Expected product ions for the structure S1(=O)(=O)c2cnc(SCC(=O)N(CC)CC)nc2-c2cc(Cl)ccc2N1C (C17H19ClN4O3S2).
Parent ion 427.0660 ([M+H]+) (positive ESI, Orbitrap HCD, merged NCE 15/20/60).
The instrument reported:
[353.9767|100(C13H9ClN3O3S2+) 227.0506|34 325.9813|30(C12H9ClN3O2S2+) 74.0962|19(C4H12N+) 204.0443|18 291.0125|17 203.0365|10 427.0663|9(C17H20ClN4O3S2+) 169.0755|7 189.0208|7 246.9958|4 262.0191|4(C12H9ClN3S+)]
